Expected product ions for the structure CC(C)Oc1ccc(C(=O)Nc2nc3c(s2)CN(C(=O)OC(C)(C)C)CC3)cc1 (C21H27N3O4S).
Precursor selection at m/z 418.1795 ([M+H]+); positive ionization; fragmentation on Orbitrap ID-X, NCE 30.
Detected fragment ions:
strong (>30%): 163.0757 [C10H11O2+] 121.0287 [C7H5O2+]
medium (5-30%): 362.1173 [C17H20N3O4S+]
